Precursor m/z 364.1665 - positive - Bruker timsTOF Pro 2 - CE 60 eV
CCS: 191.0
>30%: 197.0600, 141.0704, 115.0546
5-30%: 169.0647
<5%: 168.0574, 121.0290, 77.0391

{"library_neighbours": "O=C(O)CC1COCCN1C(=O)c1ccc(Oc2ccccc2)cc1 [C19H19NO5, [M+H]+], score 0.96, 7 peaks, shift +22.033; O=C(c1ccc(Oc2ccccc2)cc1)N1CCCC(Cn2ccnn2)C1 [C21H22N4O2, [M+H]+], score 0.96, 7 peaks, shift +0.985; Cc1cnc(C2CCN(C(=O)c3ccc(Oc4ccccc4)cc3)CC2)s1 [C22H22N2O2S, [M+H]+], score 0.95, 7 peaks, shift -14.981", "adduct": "[M+H]+", "formula": "C21H21N3O3", "fragments": "197.0600 C13H9O2+, 169.0647 C12H9O+, 141.0704 C11H9+, 121.0290 C7H5O2+, 77.0391 C6H5+", "smiles": "Cc1noc(C2CCCN(C(=O)c3ccc(Oc4ccccc4)cc3)C2)n1"}
